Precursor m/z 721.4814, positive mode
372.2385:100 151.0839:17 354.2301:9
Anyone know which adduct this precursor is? [2M+Na]+
Neutral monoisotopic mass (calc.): 349.2478
Which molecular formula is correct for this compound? C18H31N5O2
Major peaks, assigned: 151.0839 C6H12N2NaO+
Which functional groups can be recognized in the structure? lactam; urea; pyrazole
Inferred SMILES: CC(C)CCn1ncc(NC(=O)NC2CCCCNC2=O)c1C(C)C
MS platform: Bruker timsTOF Pro 2
CE: 60 eV
Collision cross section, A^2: 288.0
